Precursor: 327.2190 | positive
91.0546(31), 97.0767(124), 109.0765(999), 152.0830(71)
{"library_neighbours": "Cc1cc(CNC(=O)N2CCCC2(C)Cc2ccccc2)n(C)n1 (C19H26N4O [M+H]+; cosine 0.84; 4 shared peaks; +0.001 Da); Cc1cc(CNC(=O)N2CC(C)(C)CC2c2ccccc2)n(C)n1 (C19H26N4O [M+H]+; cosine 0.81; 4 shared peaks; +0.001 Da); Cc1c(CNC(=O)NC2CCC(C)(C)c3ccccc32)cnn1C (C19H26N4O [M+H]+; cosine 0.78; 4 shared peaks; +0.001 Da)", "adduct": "[M+H]+", "neutral_mass": "326.2107", "formula": "C19H26N4O", "fragments": "152.0830 C7H10N3O+, 109.0765 C6H9N2+, 97.0767 C5H9N2+", "diagnostic_ions": "91.0546 = benzyl/tropylium", "smiles": "Cc1c(CNC(=O)NC2CCC(Cc3ccccc3)C2)cnn1C", "instrument": "Bruker timsTOF Pro 2", "collision_energy": "60 eV", "ccs": "175.9"}
